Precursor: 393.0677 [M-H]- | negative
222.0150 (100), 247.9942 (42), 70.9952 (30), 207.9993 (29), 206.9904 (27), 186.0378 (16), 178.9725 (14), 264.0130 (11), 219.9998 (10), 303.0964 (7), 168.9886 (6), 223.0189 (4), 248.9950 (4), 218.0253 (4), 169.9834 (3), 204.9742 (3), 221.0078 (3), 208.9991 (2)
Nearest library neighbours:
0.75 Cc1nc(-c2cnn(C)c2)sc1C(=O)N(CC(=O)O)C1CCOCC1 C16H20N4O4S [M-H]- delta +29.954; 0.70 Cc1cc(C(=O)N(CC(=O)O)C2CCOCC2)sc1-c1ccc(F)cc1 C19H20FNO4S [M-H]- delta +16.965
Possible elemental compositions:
C18H19ClN2O4S (-1.1 ppm), C11H10F4N8O4 (-2.9 ppm), C12H15FN4O10 (-5.7 ppm), C10H15ClF4N6O4 (-7.5 ppm), C13H19FN4O5S2 (-7.9 ppm); 212 CHNOPSFCl formulas within 10 ppm
Proposed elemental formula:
C18H19ClN2O4S
Precursor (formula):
C18H18ClN2O4S-
Substructures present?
carboxylic acid; amide; benzene ring; thiazole; aryl chloride
Assigned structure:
Cc1nc(-c2cccc(Cl)c2)sc1C(=O)N(CC(=O)O)C1CCOCC1
Instrument:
Bruker timsTOF Pro 2
CE:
40 eV
Collision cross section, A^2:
199.4
